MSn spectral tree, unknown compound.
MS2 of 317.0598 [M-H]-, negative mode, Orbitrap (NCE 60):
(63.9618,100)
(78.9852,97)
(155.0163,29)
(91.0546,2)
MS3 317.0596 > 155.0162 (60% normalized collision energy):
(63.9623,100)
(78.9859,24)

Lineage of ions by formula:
C15H13N2O4S- -(C8H6N2O2)-> C7H7O2S-
formula: C15H14N2O4S
smiles: Cc1oc(NC(=O)CS(=O)(=O)c2ccccc2)c(C#N)c1C
